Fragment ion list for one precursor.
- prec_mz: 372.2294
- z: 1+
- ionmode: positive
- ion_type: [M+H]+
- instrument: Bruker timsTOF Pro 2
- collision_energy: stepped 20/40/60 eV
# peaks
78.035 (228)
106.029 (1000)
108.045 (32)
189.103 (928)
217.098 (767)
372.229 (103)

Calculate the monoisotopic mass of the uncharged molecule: 371.2209
Ion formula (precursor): C21H30N3O3+
Product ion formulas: 217.098 C12H13N2O2+, 189.103 C11H13N2O+, 108.045 C6H6NO+, 106.029 C6H4NO+, 78.035 C5H4N+
The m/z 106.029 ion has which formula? C6H4NO+
Neutral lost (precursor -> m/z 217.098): C9H17NO
Best-fit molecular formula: C21H29N3O3
Ring/double-bond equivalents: 9
Functional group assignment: amide, pyridine, piperidine, pyrrolidine
Structural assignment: CCOC1CC2(CCN(C(=O)C3CCCCN3C(=O)c3cccnc3)C2)C1
